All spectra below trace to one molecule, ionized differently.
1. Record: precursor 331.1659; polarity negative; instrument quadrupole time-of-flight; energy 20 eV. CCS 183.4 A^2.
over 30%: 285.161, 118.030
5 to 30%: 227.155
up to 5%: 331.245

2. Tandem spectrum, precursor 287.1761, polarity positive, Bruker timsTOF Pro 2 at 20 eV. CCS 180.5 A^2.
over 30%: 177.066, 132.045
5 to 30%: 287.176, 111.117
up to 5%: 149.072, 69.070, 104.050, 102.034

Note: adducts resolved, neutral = 286.1677 from 331.1659 as [M+HCOO]-; 286.1688 from 287.1761 as [M+H]+.
What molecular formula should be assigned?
C17H22N2O2
What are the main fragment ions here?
from the [M+H]+ precursor, 177.066 C9H9N2O2+, 149.072 C8H9N2O+, 132.045 C8H6NO+, 111.117 C8H15+, 69.070 C5H9+
Structure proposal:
N#Cc1cccc(OCC(=O)NC2CCCCCCC2)c1
Compound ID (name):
2-(3-cyanophenoxy)-N-cyclooctylacetamide
